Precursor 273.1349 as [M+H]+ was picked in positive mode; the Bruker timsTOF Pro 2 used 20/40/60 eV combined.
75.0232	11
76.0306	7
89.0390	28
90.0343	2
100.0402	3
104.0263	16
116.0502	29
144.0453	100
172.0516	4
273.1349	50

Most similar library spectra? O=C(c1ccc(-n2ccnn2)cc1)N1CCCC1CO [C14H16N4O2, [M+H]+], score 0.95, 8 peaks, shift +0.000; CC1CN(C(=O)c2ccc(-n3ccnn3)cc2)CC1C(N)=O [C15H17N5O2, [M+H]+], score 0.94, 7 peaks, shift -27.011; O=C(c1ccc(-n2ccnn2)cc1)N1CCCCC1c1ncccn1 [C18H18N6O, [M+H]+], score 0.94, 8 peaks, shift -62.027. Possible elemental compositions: C14H16N4O2 (+1.1 ppm), C14H24OS2 (+2.8 ppm), C13H20O6 (+6.0 ppm), C7H21N4O5P (+9.8 ppm), C10H22ClFN2O3 (-9.8 ppm); 21 CHNOPSFCl formulas within 10 ppm. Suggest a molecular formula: C14H16N4O2. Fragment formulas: 144.0453 C9H6NO+, 116.0502 C8H6N+, 89.0390 C7H5+. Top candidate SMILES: C1CN(C(=O)c2ccc(-n3ccnn3)cc2)CC1OC.
